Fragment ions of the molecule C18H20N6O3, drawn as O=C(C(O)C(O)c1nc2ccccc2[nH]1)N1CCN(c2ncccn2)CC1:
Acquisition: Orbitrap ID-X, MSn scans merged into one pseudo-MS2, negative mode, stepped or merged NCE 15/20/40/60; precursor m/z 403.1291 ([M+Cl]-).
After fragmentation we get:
SMALL PEAKS (≤ 5 %):
175.0510 [C9H7N2O2-]
MID-SIZE PEAKS (5–30 %):
41.0144
BIG PEAKS (> 30 %):
367.1522 [C18H19N6O3-] 145.0405 [C8H5N2O-] 117.0458 [C7H5N2-]
